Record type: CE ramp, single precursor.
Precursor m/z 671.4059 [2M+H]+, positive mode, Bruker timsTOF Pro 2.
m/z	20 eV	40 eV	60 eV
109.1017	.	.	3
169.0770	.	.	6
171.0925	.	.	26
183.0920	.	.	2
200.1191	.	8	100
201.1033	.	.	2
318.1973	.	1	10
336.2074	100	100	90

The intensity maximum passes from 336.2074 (C21H26N3O+) at low energy to 200.1191 (C12H14N3+) at high energy.
Question: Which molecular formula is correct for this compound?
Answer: C21H25N3O
Question: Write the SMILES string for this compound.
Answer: O=C(CC1CC2CCC1C2)N1CCC(c2ccc3cccnc3n2)C1
Question: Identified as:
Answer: 2-{bicyclo[2.2.1]heptan-2-yl}-1-[3-(1,8-naphthyridin-2-yl)pyrrolidin-1-yl]ethan-1-one
